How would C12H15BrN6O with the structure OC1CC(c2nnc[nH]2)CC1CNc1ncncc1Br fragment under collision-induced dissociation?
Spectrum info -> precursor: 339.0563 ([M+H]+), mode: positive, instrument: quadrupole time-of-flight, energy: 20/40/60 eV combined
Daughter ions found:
mz:70.040 rel_int:3 id:C2H4N3+, mz:77.039 rel_int:8 id:C6H5+, mz:79.055 rel_int:8 id:C6H7+, mz:120.056 rel_int:21 id:C6H6N3+
mz:121.076 rel_int:3 id:C7H9N2+, mz:122.072 rel_int:3 id:C6H8N3+, mz:131.944 rel_int:5, mz:133.064 rel_int:15
mz:136.088 rel_int:12 id:C7H10N3+, mz:146.072 rel_int:3 id:C8H8N3+, mz:146.956 rel_int:5, mz:148.088 rel_int:100 id:C8H10N3+
mz:149.084 rel_int:6 id:C7H9N4+, mz:156.941 rel_int:3 id:C4H2BrN2+, mz:158.956 rel_int:4 id:C4H4BrN2+, mz:173.967 rel_int:32 id:C4H5BrN3+
mz:185.966 rel_int:35 id:C5H5BrN3+, mz:321.047 rel_int:37 id:C12H14BrN6+, mz:339.056 rel_int:74 id:C12H16BrN6O+
